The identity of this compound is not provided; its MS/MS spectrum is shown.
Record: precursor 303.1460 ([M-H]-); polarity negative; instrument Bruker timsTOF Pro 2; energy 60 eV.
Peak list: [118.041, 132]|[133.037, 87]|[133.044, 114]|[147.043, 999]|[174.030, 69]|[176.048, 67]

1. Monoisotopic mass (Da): 304.1535
2. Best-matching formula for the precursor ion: C15H19N4O3-
3. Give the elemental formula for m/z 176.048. C8H6N3O2-
4. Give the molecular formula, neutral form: C15H20N4O3
5. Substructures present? amide; tertiary amine; benzene ring; morpholine; imidazole
6. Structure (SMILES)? CC1CN(C(C)C(=O)Nc2ccc3[nH]c(=O)[nH]c3c2)CCO1
